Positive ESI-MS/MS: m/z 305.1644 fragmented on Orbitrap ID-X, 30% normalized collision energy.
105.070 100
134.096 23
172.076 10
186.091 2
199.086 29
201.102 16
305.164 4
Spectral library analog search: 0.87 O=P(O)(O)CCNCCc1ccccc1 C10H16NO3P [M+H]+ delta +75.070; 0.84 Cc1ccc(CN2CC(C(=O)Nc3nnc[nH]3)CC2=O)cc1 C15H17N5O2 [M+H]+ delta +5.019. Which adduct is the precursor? [M+H]+. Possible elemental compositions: C10H18F2N8O (-0.1 ppm), C20H20N2O (-1.4 ppm), C15H20F4N2 (+2.8 ppm), C14H25ClF4 (-3.2 ppm); 10 CHNOPSFCl formulas within 5 ppm. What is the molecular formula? C20H20N2O. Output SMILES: c1cc(C)ccc1CN1CCc2[nH]c3ccccc3c(=O)c2C1.
